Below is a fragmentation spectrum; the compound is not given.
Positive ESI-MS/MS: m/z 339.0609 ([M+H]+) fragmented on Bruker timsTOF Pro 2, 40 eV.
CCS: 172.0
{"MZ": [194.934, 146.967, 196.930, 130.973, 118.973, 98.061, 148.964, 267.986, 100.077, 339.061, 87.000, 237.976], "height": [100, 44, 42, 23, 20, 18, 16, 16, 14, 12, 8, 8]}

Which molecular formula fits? C12H19ClN2O3S2. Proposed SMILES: Cc1cc(S(=O)(=O)N2CCOC(CN(C)C)C2)sc1Cl. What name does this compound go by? ({4-[(5-chloro-4-methylthiophen-2-yl)sulfonyl]morpholin-2-yl}methyl)dimethylamine.
